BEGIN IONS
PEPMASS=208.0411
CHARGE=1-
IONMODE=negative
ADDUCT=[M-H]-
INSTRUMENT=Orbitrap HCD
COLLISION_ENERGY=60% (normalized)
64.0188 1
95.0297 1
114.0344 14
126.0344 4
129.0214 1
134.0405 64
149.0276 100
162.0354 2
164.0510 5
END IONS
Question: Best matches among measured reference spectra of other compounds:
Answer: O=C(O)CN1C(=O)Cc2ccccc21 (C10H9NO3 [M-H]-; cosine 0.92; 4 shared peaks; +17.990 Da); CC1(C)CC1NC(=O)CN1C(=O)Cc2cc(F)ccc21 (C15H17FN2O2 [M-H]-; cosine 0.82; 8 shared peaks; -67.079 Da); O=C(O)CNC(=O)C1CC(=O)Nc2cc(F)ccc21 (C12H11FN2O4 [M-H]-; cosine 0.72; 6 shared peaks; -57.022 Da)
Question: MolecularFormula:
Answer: C10H8FNO3
Question: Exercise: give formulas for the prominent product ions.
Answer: 164.0510 C9H7FNO-; 149.0276 C8H4FNO-; 134.0405 C8H5FN-; 126.0344 C9H4N-; 114.0344 C8H4N-
Question: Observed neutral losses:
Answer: CO2 (carbon dioxide) to 164.0510
Question: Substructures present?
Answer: carboxylic acid, lactam, benzene ring, aryl fluoride
Question: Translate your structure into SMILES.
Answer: O=C(O)CN1C(=O)Cc2cc(F)ccc21
Question: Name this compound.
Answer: 2-(5-Fluoro-2-oxo-3H-indol-1-yl)acetic acid
